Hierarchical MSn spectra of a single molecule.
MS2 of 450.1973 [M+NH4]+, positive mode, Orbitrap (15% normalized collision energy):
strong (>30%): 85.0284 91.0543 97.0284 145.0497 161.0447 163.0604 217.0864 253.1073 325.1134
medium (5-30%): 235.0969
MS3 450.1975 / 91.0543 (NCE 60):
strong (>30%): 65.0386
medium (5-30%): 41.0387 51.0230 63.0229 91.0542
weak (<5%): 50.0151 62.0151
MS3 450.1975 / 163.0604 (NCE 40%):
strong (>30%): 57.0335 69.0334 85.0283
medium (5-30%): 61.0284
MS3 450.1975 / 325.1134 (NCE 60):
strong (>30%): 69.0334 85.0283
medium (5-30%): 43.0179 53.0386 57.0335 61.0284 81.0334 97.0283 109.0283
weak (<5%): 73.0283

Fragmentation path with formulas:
C19H32NO11+, minus C12H25NO11 gives C7H7+
C19H32NO11+, minus C13H21NO6 gives C6H11O5+
C19H32NO11+, minus C7H11NO gives C12H21O10+
formula: C19H28O11
class: Carbohydrates and carbohydrate conjugates
smiles: OCC1OC(OCC2OC(OCc3ccccc3)C(O)C(O)C2O)C(O)C(O)C1O
name: Benzyl gentiobioside
main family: Rosaceae
